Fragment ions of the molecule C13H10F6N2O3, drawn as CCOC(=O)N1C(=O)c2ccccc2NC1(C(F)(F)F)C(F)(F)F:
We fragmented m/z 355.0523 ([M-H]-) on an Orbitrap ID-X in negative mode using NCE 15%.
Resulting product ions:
≤ 5 %: [309.0085 45.0340 43.0183]
5–30 %: [355.0499 285.0471]
> 30 %: [213.0265 89.0236 68.9950]
